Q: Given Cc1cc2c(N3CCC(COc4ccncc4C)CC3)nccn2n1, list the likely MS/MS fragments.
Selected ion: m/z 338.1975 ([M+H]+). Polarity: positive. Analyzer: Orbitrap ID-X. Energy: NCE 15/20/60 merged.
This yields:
# major, > 30 %
229.1449
# moderate, 5–30 %
201.1137	161.0823
# minor, ≤ 5 %
212.1187	200.1059	184.0873	175.0981	173.0824	149.0823	81.0698	79.0541
